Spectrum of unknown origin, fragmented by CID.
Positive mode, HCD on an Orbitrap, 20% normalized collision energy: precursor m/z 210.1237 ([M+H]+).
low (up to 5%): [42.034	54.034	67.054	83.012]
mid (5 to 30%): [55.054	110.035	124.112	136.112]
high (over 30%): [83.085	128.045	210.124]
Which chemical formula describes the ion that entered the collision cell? C10H16N3O2+. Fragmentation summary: 128.045 C4H6N3O2+; 110.035 C4H4N3O+; 83.085 C6H11+; 67.054 C5H7+; 55.054 C4H7+. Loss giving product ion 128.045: C6H10. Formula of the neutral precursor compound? C10H15N3O2. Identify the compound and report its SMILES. Cc1c(C(=O)O)nnn1CC1CCCC1.
